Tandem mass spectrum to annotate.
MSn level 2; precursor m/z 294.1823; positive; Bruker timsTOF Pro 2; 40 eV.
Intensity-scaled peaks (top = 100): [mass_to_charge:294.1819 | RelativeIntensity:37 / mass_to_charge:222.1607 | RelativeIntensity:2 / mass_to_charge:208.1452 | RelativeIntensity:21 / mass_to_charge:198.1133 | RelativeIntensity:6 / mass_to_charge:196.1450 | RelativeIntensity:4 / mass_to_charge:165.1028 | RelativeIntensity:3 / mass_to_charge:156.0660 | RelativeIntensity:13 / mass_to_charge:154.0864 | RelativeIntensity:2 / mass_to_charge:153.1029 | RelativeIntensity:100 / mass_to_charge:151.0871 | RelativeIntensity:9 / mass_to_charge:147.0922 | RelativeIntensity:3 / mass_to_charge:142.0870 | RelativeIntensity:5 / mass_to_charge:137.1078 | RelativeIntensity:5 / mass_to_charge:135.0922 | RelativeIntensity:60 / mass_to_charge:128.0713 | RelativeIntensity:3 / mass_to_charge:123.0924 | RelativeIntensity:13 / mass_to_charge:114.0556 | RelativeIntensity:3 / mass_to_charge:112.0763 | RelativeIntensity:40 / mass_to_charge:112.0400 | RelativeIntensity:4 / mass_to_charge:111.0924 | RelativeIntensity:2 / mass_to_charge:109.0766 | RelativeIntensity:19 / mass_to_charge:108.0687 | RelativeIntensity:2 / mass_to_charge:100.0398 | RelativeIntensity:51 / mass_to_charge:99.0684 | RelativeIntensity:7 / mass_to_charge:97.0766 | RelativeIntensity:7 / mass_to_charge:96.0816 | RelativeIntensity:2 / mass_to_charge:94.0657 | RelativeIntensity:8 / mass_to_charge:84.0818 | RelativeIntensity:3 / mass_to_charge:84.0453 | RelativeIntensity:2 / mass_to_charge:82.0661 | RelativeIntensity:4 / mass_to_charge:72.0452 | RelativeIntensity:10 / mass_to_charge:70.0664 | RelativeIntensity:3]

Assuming [M+H]+, subtracting the adduct gives 294.1823 - 1.0073 = 293.1750 Da for the neutral.
My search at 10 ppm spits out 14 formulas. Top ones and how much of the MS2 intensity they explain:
C8H23N9OS +1.4 ppm, 53%
C15H23N3O3 +3.7 ppm, 97%
C9H24N7O2P +7.2 ppm, 74%
C10H21F2N7O -8.7 ppm, 58%
C8H20FN9O2 +9.0 ppm, 76%
Fragment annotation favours C15H23N3O3, with a +3.7 ppm error and RDBE of 6.
Assigned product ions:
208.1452 C11H18N3O+, loss of C4H6O2
153.1029 C8H13N2O+, loss of C7H11NO2
135.0922 C8H11N2+, loss of C7H13NO3
112.0763 C6H10NO+, loss of C9H14N2O2
100.0398 C4H6NO2+, loss of C11H18N2O
Q: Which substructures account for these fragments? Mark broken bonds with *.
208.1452 *C(*)N1CCOC(Cn2nc(C)cc2C)C1
135.0922 *CC(*)Cn1nc(C)cc1C
We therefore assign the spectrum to Cc1cc(C)n(CC2CN(C3CC(C)OC3=O)CCO2)n1, a compound of formula C15H23N3O3.
